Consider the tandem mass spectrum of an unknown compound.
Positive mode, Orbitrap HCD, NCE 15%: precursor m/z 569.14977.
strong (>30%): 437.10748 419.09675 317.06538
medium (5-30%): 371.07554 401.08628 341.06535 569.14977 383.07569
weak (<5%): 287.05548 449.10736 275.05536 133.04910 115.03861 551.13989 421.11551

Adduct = [M+H]+
Neutral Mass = 568.1428
Precursor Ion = C25H29O15+
Fragments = 437.10748 C20H21O11+, 419.09675 C20H19O10+, 401.08628 C20H17O9+, 371.07554 C19H15O8+, 317.06538 C16H13O7+
Neutral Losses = C5H8O4 (an anhydropentose) to 437.10748
Formula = C25H28O15
Rdbe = 12
Class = Benzopyrans
Np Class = Shikimates and Phenylpropanoids; Xanthones
Groups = phenol, alcohol, methoxy, benzene ring
Smiles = COc1cc2c(=O)c3c(O)c(C4OC(CO)C(O)C(O)C4OC4OCC(O)(CO)C4O)c(O)cc3oc2cc1O
Name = Polygalaxanthone XI
Reported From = Polygala tenuifolia
